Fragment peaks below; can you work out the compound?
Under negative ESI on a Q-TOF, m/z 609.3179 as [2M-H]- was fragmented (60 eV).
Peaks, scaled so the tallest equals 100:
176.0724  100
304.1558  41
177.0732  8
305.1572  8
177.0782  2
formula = C17H23NO4
smiles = CCC(CC)(CNC(=O)c1ccc2c(c1)CCOC2)C(=O)O
